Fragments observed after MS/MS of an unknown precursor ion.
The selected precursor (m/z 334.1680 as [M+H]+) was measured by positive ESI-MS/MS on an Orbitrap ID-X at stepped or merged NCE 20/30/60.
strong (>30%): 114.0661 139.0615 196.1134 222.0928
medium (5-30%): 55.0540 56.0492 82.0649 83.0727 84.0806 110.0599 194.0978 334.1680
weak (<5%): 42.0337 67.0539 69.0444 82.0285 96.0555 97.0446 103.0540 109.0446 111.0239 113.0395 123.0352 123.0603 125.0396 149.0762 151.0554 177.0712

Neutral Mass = 333.1601
Precursor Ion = C16H21FN5O2+
Fragments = 222.0928 C12H13FNO2+, 196.1134 C11H15FNO+, 139.0615 C5H7N4O+, 84.0806 C5H10N+, 83.0727 C5H9N+, 82.0649 C5H8N+, 56.0492 C3H6N+, 55.0540 C4H7+
Formula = C16H20FN5O2
Rdbe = 9
Groups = urea, benzene ring, pyrrolidine, aryl fluoride
Smiles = c1cc(F)ccc1OCC1CCCN1C(=O)NCc1ncn(C)n1
